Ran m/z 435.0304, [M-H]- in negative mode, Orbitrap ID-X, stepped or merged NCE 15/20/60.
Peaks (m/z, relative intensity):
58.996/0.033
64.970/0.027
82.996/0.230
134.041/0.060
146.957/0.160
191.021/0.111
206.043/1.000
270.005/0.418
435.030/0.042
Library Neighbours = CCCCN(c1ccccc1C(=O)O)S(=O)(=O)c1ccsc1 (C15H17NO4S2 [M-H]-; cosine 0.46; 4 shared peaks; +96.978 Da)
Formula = C19H17FN2O3S3
Groups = amide; aniline nitrogen; sulfonamide; thioether; benzene ring; thiophene; aryl fluoride
Smiles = S(C)c1cccc(NC(=O)c2sccc2S(=O)(=O)N(C)c2ccc(F)cc2)c1
